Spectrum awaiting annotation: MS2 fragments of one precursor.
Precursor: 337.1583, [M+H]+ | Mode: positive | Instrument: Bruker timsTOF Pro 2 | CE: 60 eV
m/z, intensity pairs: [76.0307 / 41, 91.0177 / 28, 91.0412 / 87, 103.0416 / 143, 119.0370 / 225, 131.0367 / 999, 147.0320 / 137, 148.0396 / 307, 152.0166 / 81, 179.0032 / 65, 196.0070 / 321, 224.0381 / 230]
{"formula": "C17H24N2O3S", "smiles": "CCS(=O)(=O)c1ccc2oc(CN3CC(C)(C)C3(C)C)nc2c1"}
